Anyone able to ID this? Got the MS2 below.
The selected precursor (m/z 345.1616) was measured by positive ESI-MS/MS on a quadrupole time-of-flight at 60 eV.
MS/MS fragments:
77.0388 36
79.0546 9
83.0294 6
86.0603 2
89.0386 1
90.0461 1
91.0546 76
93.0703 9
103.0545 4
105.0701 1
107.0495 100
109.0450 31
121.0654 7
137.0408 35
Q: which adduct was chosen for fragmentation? [M+H]+. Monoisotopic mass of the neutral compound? 344.1536. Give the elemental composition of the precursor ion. C19H22FN2O3+. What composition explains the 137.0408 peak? C8H6FO+. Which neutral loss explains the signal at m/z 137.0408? C11H16N2O2. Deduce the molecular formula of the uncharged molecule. C19H21FN2O3. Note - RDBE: 10. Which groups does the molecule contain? amide, benzene ring, aryl fluoride. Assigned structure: CCNC(=O)COc1cccc(CNC(=O)c2cc(C)ccc2F)c1.
